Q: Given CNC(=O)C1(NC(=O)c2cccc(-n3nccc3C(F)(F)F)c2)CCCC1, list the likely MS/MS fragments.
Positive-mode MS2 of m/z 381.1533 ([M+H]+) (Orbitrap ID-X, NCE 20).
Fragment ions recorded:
s [above 30% of base peak]: 322.116 [C16H15F3N3O+]
m [5-30%]: 239.043 [C11H6F3N2O+]; 350.111 [C17H15F3N3O2+]
